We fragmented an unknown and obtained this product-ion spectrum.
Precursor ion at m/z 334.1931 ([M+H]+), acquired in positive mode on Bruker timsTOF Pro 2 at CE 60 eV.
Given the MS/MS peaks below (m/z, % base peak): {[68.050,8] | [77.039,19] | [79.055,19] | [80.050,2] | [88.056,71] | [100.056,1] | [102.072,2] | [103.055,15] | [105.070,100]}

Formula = C18H24FN3O2
Smiles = Cc1ccc(CN(C(=O)CN2CC(F)CC2C(N)=O)C2CC2)cc1
Name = (2S,4R)-1-({cyclopropyl[(4-methylphenyl)methyl]carbamoyl}methyl)-4-fluoropyrrolidine-2-carboxamide
